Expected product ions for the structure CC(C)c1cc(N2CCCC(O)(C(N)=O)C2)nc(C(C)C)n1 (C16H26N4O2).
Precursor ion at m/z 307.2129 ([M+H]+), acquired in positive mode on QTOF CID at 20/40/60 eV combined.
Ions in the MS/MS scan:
large (over 30%)	307.2135; 262.1919
medium (5 to 30%)	246.1604; 218.1654; 190.1343
small (up to 5%)	191.1416; 206.1655; 176.1186; 204.1499; 192.1495; 124.0764; 164.1254
Ion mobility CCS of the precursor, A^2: 175.2
